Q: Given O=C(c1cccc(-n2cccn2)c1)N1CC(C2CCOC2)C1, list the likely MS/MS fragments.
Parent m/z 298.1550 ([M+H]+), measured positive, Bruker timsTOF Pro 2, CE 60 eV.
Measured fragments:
116.050=1.00
143.061=0.89
142.053=0.45
117.045=0.37
89.039=0.30
90.034=0.09
171.056=0.08
115.054=0.06
Ion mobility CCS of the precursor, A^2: 168.3
